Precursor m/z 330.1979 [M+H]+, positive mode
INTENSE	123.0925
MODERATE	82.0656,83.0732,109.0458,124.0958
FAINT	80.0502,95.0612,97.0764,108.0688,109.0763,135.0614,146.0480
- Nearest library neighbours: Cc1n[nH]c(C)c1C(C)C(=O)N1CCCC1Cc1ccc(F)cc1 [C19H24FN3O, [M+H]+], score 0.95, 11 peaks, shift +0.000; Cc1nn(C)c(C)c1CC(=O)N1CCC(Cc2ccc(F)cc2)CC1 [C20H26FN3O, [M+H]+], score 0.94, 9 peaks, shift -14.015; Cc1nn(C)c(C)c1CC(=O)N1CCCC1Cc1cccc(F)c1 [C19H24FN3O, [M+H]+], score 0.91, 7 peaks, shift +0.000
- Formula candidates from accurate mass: C19H24FN3O (+0.9 ppm), C10H27N5O7 (-1.3 ppm), C22H23N3 (+4.3 ppm); 24 CHNOPSFCl formulas within 10 ppm
- State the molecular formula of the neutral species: C19H24FN3O
- Characteristic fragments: 109.0458 = fluorobenzyl
- Tentative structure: Cc1n[nH]c(C)c1C(C)C(=O)N1CC(c2ccc(F)cc2)CC1C
- Instrument: Bruker timsTOF Pro 2
- CE: 60 eV
- Collision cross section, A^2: 189.7
